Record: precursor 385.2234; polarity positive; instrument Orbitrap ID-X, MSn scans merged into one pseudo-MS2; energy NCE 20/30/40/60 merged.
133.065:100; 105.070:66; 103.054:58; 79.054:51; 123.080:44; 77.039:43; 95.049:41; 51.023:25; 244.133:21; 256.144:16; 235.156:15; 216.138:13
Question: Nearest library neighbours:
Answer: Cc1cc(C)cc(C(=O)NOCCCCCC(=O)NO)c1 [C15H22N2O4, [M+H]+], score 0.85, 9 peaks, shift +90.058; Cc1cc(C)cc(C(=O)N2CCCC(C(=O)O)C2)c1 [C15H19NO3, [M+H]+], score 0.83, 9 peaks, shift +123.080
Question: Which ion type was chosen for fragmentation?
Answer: [M+H]+
Question: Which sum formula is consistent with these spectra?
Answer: C21H28N4O3
Question: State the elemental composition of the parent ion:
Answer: C21H29N4O3+
Question: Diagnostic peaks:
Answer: 77.039 = phenyl
Question: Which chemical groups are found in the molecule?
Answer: amide; methoxy; benzene ring; piperidine; pyrazole
Question: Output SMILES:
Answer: n1c(NC(=O)C2CCCN(C(=O)c3cc(C)cc(C)c3)C2)ccn1CCOC
Question: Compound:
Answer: 1-(3,5-dimethylbenzoyl)-N-[1-(2-methoxyethyl)-1H-pyrazol-3-yl]piperidine-3-carboxamide
